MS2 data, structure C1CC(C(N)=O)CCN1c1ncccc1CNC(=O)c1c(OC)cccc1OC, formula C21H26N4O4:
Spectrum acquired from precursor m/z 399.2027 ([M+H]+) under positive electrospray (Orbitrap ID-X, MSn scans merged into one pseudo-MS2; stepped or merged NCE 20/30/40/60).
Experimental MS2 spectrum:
strong (>30%): 107.0127 107.0603 110.0600 122.0362 165.0546 173.1074 189.1021 200.1182 206.1288 218.1289
medium (5-30%): 65.0385 96.0443
